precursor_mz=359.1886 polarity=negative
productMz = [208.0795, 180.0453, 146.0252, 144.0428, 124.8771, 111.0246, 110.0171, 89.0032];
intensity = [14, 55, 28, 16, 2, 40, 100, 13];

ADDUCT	[M-H]-
NEUTRAL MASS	360.1962
FORMULA	C19H25FN4O2
FRAGMENTS	208.0795 C11H11FNO2-; 146.0252 C8H4NO2-; 89.0032 C6HO-
GROUPS	amide, phenol, tertiary amine, benzene ring, piperidine, pyrazole, aryl fluoride
SMILES	CN(CC1CCCN(C)C1c1ccnn1C)C(=O)c1ccc(O)cc1F
INSTRUMENT	Bruker timsTOF Pro 2
COLLISION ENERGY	60 eV
CCS	195.6
